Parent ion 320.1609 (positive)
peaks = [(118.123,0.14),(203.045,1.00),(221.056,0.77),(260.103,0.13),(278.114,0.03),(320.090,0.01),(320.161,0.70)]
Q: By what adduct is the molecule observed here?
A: [M+H]+
Q: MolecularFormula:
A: C16H21N3O4
Q: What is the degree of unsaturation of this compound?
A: 8
Q: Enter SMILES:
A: Cc1ccn2c(=O)c(C(=O)NCCCOC(C)C)c(O)nc2c1
Q: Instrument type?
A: Orbitrap ID-X
Q: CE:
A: 20% (normalized)
